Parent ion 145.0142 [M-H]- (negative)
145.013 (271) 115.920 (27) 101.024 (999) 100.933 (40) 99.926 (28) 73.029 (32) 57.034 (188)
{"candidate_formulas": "C5H6O5 (-0.3 ppm)", "formula": "C5H6O5", "groups": "carboxylic acid, ketone", "name": "2-ketoglutaric acid", "smiles": "O=C(O)CCC(=O)C(=O)O", "instrument": "Orbitrap ID-X, MSn scans merged into one pseudo-MS2", "collision_energy": "merged NCE 15/20/40/60"}
